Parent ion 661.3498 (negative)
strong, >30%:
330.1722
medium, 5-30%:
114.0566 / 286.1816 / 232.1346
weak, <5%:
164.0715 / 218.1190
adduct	[2M-H]-
formula	C19H25NO4
smiles	O=C(O)C1CCN(C(=O)CCc2cccc(OC3CCCC3)c2)C1
name	1-{3-[3-(cyclopentyloxy)phenyl]propanoyl}pyrrolidine-3-carboxylic acid
instrument	Bruker timsTOF Pro 2
collision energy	stepped 20/40/60 eV
ccs	255.8
